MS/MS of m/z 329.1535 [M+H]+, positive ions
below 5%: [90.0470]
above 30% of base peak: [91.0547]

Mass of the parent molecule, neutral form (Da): 328.1457. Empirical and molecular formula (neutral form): C15H24N2O4S. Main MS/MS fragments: 91.0547 C7H7+; 90.0470 C7H6+. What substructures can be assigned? alcohol, methoxy, tertiary amine, sulfonamide, benzene ring, pyrrolidine. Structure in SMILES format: C1C(OC)CC(CO)N1Cc1cccc(S(=O)(=O)N(C)C)c1. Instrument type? Bruker timsTOF Pro 2. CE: 60 eV. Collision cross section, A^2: 177.6.
